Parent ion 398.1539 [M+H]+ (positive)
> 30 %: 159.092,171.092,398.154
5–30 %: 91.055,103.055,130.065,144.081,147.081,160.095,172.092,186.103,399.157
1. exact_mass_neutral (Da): 397.1460
2. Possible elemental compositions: C21H23N3O3S (+1.5 ppm), C15H25F2N3O5S (-4.2 ppm), C12H26ClF2N3O7 (+9.8 ppm); 118 CHNOPSFCl formulas within 10 ppm
3. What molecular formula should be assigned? C21H23N3O3S
4. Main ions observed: 186.103 C11H12N3+; 171.092 C11H11N2+; 159.092 C10H11N2+; 147.081 C10H11O+; 91.055 C7H7+
5. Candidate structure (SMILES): Cn1cc(CNS(=O)(=O)CCc2ccc3c(c2)CCO3)c(-c2ccccc2)n1
6. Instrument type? Bruker timsTOF Pro 2
7. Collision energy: 20/40/60 eV combined
8. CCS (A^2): 194.2
